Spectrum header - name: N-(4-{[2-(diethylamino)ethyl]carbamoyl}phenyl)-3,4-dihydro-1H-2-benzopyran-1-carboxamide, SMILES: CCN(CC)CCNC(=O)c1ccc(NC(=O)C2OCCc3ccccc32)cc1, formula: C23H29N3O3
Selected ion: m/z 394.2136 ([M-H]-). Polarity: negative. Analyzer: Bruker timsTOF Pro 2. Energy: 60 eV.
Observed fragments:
strong (>30%): 92.051 [C6H6N-]
medium (5-30%): 92.048 92.056 234.164 147.055 [C8H7N2O-]
